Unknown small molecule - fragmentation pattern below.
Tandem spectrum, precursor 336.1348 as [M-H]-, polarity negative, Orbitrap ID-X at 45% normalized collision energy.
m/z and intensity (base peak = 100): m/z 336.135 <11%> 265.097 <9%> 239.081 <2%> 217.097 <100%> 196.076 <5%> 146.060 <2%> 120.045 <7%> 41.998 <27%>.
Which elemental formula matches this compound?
C19H19N3O3
Suggested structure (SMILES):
O=C1CCN(C(=O)c2ccc(C(=O)Nc3ccccc3)cc2)CCN1
